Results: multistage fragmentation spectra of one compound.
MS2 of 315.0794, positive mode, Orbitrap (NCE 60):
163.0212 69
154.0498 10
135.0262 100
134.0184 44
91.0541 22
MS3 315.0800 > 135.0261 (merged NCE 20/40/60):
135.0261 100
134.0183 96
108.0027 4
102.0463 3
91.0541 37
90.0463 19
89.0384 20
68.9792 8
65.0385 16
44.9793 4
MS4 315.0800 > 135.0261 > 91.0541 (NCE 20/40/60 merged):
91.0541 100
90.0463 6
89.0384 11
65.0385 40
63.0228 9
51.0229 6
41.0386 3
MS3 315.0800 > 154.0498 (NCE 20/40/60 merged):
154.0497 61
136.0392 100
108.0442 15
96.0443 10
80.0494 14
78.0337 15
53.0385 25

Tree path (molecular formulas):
C16H15N2O3S+ -(C8H8N2O3)-> C8H7S+ -(CS)-> C7H7+
- Precursor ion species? [M+H]+
- What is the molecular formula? C16H14N2O3S
- Molecular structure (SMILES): Cn1cccc(C(=O)NCc2cc(-c3ccoc3)cs2)c1=O
